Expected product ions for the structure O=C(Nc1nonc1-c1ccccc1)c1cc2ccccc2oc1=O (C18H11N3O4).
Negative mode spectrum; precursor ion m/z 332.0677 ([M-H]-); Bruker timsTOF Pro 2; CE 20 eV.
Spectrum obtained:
229.026 : 100
332.067 : 66
213.030 : 47
157.030 : 22
129.034 : 14
145.029 : 12
185.036 : 10
117.034 : 5
199.027 : 4
145.042 : 2
189.019 : 2
212.023 : 2
CCS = 177.0
